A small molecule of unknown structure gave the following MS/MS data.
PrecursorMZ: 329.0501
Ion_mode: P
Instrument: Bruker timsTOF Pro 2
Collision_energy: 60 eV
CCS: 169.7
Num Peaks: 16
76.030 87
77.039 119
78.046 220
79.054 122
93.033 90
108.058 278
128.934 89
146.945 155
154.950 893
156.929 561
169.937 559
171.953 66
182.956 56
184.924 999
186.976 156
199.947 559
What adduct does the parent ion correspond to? [M+H]+. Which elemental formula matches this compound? C13H17BrN2O3. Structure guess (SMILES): COc1cc(C(=O)N2CCC(N)C2)cc(OC)c1Br.
